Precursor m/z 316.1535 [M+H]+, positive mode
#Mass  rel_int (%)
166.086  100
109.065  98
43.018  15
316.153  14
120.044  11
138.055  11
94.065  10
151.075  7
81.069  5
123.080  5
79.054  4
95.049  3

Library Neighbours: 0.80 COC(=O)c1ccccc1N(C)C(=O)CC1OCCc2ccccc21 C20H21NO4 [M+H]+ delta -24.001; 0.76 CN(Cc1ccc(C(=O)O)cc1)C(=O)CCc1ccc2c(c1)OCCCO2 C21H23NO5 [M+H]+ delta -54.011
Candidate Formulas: C19H22FNS (+1.7 ppm), C11H18FN7O3 (+2.2 ppm), C18H21NO4 (-2.6 ppm); 17 CHNOPSFCl formulas within 5 ppm
Formula: C18H21NO4
Groups: ester; amide; benzene ring; furan
Smiles: c1cc(NC(=O)CCc2ccc(CC)o2)ccc1C(=O)OCC
Instrument: Orbitrap ID-X
Collision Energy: stepped or merged NCE 15/20/60
